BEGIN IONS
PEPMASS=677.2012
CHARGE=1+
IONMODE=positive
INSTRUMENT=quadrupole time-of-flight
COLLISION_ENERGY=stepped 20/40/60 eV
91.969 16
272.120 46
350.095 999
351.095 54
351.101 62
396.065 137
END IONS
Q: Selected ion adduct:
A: [2M+Na]+
Q: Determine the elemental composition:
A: C14H18FN3O3S
Q: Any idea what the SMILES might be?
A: CC(C)(C)c1nc(CN(c2ccccc2F)S(C)(=O)=O)no1
